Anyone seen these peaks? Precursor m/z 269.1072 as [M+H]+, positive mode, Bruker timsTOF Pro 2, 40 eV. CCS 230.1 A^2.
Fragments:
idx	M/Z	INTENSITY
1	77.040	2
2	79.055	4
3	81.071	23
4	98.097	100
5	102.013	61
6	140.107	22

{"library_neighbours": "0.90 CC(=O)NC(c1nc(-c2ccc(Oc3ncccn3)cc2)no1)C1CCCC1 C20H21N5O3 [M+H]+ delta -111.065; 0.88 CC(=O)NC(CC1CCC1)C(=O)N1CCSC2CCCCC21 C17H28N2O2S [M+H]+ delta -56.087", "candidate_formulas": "C19H12N2 (-0.5 ppm), C11H16N4O2S (+2.0 ppm), C10H20O6S (+7.0 ppm); 21 CHNOPSFCl formulas within 10 ppm", "formula": "C11H16N4O2S", "fragments": "140.107 C8H14NO+; 102.013 C2H4N3S+; 98.097 C6H12N+; 81.071 C6H9+; 79.055 C6H7+", "name": "2-cyclopentyl-2-acetamido-N-(1,3,4-thiadiazol-2-yl)acetamide", "smiles": "C1CCC(C(NC(C)=O)C(=O)Nc2nncs2)C1"}
